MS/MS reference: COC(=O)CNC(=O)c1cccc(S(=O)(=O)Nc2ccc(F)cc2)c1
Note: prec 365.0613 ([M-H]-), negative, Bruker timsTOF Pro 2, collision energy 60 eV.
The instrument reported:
109.0331 28
110.0411 100
114.0349 19
115.0427 17
131.0375 11
159.0324 27
172.9951 18
249.0272 19
